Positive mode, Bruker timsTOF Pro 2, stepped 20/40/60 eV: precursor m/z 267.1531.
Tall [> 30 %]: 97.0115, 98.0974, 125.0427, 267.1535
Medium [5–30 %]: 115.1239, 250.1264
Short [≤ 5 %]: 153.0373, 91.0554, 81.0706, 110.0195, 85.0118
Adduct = [M+H]+
Neutral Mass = 266.1453
Formula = C14H22N2OS
Precursor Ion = C14H23N2OS+
Smiles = CC(Cc1cccs1)C(=O)N1CCC(N)CC1C
